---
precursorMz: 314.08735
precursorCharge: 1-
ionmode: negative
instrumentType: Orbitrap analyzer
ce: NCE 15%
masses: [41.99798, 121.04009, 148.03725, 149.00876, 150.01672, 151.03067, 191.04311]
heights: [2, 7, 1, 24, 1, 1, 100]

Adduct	[M-H]-
Precursor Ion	C12H11F3N5O2-
Diagnostic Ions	41.99798 = cyanate
Formula	C12H12F3N5O2
Rdbe	8
Smiles	CC(C(=O)Nc1cnn(C)c1)n1nc(C(F)(F)F)ccc1=O
